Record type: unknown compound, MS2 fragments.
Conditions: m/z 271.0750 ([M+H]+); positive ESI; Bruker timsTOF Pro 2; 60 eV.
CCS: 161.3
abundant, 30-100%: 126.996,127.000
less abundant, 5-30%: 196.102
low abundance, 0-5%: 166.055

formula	C11H14N2O4S
smiles	COC1CC(OC(=O)c2csc(NC(C)=O)n2)C1
